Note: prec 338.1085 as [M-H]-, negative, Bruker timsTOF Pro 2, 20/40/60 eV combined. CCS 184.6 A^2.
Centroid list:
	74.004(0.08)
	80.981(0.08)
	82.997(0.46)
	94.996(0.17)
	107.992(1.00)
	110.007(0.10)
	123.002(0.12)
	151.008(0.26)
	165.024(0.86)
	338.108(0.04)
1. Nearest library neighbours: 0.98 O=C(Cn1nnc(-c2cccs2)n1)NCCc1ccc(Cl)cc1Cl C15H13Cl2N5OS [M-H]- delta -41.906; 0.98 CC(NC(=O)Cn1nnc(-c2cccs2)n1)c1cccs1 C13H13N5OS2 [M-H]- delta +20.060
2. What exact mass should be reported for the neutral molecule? 339.1154
3. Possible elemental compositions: C9H19ClFN9S (+0.3 ppm), C13H20ClF2N3O3 (-1.0 ppm), C17H17N5OS (+1.2 ppm), C9H13F4N9O (-6.3 ppm), C10H18FN5O7 (-9.6 ppm); 64 CHNOPSFCl formulas within 10 ppm
4. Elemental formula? C17H17N5OS
5. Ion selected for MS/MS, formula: C17H16N5OS-
6. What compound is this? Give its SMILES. O=C(Cn1nnc(-c2cccs2)n1)NC1CCCc2ccccc21
